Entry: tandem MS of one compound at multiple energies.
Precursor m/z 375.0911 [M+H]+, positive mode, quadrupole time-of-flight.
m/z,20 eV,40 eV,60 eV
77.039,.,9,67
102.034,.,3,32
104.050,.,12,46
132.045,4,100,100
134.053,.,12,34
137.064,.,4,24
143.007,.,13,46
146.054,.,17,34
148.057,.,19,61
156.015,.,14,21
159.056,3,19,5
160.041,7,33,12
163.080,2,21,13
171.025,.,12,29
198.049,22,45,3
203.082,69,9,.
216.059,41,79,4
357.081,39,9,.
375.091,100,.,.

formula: C19H16ClFN2O3
smiles: Clc1cc(C2CN(C(=O)Cc3noc4ccccc34)CCO2)ccc1F
